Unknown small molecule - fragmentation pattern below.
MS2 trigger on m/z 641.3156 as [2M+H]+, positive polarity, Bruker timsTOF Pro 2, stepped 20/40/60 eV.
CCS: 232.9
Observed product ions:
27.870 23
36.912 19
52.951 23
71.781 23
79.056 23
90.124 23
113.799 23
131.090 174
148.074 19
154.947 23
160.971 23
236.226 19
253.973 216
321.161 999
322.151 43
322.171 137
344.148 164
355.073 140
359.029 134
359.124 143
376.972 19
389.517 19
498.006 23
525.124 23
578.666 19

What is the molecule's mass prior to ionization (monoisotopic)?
320.1536
Precursor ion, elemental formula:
C34H43F2N4O6+
Assign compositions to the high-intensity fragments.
321.161 C17H22FN2O3+
Which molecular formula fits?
C17H21FN2O3
What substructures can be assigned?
carboxylic acid, urea, benzene ring, piperidine, aryl fluoride
Assigned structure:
O=C(O)C1CCCN(C(=O)NC2CC(c3cccc(F)c3)C2)C1
